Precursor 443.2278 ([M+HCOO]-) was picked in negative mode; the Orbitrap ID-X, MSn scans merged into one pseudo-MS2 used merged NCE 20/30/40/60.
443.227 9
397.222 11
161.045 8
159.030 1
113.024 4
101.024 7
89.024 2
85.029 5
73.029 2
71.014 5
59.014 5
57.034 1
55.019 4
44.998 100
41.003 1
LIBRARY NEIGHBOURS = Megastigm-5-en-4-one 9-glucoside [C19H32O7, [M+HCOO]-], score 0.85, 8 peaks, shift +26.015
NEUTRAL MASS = 398.2305
CANDIDATE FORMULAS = C20H29F3N4O (+0.6 ppm), C22H35FO3S (+1.3 ppm), C21H34O7 (-2.2 ppm), C23H28F2N4 (+3.5 ppm), C18H34F3N2O2P (-3.5 ppm); 32 CHNOPSFCl formulas within 5 ppm
FORMULA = C21H34O7
FRAGMENTS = 397.222 C21H33O7-, 161.045 C6H9O5-, 44.998 CHO2-
NEUTRAL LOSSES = CH2O2 (formic acid from the adduct) to 397.222
SMILES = CC1=CC2C(CC1OC1OC(CO)C(O)C(O)C1O)C(C)CC(=O)C2C(C)C
